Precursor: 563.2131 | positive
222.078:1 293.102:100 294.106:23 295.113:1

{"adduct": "[2M+Na]+", "formula": "C14H14N4O2", "fragments": "293.102 C14H14N4NaO2+", "instrument": "Bruker timsTOF Pro 2", "collision_energy": "40 eV", "ccs": "228.8"}
